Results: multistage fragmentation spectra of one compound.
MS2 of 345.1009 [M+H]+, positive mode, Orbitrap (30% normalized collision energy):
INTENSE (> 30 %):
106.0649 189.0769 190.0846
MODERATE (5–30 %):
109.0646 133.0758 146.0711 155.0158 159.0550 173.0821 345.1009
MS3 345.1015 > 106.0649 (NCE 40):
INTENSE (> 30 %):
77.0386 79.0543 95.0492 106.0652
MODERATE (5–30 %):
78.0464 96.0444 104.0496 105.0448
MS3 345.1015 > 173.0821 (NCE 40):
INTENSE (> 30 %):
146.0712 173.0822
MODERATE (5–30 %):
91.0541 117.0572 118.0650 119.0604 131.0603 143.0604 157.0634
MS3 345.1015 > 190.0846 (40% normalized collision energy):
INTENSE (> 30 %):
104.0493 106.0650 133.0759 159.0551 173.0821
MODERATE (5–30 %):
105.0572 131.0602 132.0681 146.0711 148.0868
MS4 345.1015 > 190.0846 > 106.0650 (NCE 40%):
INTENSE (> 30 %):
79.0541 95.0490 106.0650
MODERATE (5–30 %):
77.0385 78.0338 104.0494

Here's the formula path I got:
C16H17N4O3S+ -(C9H9N3O3S)-> C7H8N+
C16H17N4O3S+ -(C7H8O3S)-> C9H9N4+
C16H17N4O3S+ -(C7H7O2S)-> C9H10N4O+ -(C2H2N3O)-> C7H8N+
What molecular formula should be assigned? C16H16N4O3S
Predicted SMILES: Cc1ccc(S(=O)(=O)Nc2cccc(-n3cn[nH]c3=O)c2C)cc1
